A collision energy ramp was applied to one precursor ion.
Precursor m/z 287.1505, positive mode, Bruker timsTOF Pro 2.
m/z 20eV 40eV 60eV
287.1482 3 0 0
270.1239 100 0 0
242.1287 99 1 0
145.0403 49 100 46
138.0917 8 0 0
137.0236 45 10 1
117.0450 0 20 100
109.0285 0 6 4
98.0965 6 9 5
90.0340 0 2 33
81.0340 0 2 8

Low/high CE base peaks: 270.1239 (C15H16N3O2+) / 117.0450 (C7H5N2+).
- The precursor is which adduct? [M+H]+
- Main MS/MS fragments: 270.1239 C15H16N3O2+; 242.1287 C14H16N3O+; 145.0403 C8H5N2O+; 117.0450 C7H5N2+
- Chemical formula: C15H18N4O2
- Structure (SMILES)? CC1CCN(C(=O)c2cc3cccnc3[nH]2)C(C(N)=O)C1
